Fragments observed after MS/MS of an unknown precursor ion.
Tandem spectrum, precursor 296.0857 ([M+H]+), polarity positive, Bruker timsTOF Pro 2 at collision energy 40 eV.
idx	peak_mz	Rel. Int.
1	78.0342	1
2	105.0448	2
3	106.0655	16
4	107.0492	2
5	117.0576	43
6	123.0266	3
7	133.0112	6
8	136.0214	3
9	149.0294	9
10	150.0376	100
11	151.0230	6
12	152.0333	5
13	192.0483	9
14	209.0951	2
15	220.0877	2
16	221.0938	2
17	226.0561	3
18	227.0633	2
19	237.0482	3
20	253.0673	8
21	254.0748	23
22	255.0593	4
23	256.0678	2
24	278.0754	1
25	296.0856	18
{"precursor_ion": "C16H14N3OS+", "fragments": "254.0748 C14H12N3S+; 237.0482 C14H9N2S+; 117.0576 C8H7N+; 106.0655 C7H8N+", "formula": "C16H13N3OS", "smiles": "CC(=O)Nc1ccc(-c2csc(-c3ccccn3)n2)cc1"}
